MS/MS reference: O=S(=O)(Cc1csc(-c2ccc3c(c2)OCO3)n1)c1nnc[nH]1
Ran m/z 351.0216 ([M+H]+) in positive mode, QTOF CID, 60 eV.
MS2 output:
219.035:61 218.028:41[C11H8NO2S+] 188.017:22[C10H6NOS+] 160.022:44[C9H6NS+] 148.040:999 147.032:37 146.025:30 133.012:65 121.029:40[C7H5O2+] 118.030:32 90.035:21 70.996:106
